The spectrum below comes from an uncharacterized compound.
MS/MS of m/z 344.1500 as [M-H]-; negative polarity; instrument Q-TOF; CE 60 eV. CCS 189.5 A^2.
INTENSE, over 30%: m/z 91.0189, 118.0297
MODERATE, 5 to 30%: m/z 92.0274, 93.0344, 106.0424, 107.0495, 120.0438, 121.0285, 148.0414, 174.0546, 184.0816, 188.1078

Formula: C19H23NO5
Groups: carboxylic acid; amide; benzene ring
Smiles: C1C(C(=O)O)CC1C(=O)N(Cc1ccc2c(c1)OCO2)C1CCCC1
